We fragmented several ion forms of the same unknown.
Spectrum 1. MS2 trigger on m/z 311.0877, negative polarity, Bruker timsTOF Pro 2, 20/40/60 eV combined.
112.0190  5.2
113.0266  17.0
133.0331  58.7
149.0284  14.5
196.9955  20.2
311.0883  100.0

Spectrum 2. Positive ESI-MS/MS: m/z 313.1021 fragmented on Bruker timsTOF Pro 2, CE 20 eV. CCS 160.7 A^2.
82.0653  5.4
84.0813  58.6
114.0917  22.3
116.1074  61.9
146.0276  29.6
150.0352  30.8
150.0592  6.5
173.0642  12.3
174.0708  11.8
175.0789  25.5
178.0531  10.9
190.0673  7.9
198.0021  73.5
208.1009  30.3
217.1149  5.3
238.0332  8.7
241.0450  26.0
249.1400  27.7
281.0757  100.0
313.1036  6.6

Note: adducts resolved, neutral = 312.0950 from 311.0877 as [M-H]-, 312.0948 from 313.1021 as [M+H]+.
FORMULA	C14H17FN2O3S
FRAGMENTS	from the [M+H]+ precursor, 281.0757 C13H14FN2O2S+; 241.0450 C10H10FN2O2S+; 198.0021 C8H5FNO2S+; 116.1074 C6H14NO+; 84.0813 C5H10N+
SMILES	C=CCN(CCOC)S(=O)(=O)c1c[nH]c2cccc(F)c12
